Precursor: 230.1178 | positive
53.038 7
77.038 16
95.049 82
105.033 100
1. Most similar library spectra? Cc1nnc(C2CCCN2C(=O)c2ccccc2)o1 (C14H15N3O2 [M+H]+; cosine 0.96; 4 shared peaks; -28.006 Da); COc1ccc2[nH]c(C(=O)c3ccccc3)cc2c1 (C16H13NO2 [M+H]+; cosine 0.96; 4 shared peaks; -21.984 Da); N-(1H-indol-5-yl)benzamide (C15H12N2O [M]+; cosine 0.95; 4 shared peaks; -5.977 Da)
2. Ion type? [M+H-H2O]+
3. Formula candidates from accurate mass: C14H17NO3 (+1.0 ppm), C11H18FNO4 (-3.6 ppm), C9H18ClN5O (+4.5 ppm); 5 CHNOPSFCl formulas within 5 ppm
4. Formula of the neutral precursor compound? C14H17NO3
5. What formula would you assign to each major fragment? 105.033 C7H5O+; 95.049 C6H7O+; 77.038 C6H5+; 53.038 C4H5+
6. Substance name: 1-benzoyl-3-methylpiperidine-3-carboxylic acid
7. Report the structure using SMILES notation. c1ccc(C(=O)N2CCCC(C)(C(=O)O)C2)cc1
8. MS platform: Orbitrap ID-X
9. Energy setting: NCE 60
